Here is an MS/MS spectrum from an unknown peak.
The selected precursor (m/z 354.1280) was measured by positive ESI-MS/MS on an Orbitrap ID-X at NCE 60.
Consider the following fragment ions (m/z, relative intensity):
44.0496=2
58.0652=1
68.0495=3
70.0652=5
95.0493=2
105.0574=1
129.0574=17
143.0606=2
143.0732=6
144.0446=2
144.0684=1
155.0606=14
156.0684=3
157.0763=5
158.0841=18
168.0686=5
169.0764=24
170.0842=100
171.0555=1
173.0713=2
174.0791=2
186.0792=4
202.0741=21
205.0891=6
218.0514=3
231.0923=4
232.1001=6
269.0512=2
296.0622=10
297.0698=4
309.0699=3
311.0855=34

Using [M+H]+, the arithmetic 354.1280 - 1.0073 gives 353.1207 Da for M.
We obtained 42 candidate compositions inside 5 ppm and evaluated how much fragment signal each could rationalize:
C17H13F2N7 +1.9 ppm, 88%
C10H21FN7O2PS +2.3 ppm, 89%
C19H19N3O2S +2.6 ppm, 100%
C11H15N9O5 +3.1 ppm, 95%
C9H17F2N9O2S +3.8 ppm, 99%
Fragment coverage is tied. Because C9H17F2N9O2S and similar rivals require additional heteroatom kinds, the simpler C19H19N3O2S is chosen (+2.6 ppm; RDBE 12).
Consistent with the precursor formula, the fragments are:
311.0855 C17H15N2O2S+, loss of C2H5N
296.0622 C16H12N2O2S+, loss of C3H8N
170.0842 C11H10N2+, loss of C8H10NO2S
169.0764 C11H9N2+, loss of C8H11NO2S
158.0841 C10H10N2+, loss of C9H10NO2S
155.0606 C10H7N2+, loss of C9H13NO2S
129.0574 C9H7N+, loss of C10H13N2O2S
Solution: Intepirdine (C19H19N3O2S), SMILES O=S(=O)(c1ccccc1)c1cnc2c(N3CCNCC3)cccc2c1.
